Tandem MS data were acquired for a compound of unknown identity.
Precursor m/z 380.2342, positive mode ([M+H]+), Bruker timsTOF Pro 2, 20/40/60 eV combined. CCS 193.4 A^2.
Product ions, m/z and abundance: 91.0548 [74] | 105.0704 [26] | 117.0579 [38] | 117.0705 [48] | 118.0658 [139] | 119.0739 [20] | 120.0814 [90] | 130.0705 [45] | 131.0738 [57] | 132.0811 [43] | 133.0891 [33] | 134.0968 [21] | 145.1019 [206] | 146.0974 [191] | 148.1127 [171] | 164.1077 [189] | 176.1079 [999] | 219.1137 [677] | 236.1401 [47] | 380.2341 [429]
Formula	C23H29N3O2
Smiles	CC1(C)CC(NC(=O)NCc2ccccc2N2CCOCC2)c2ccccc21
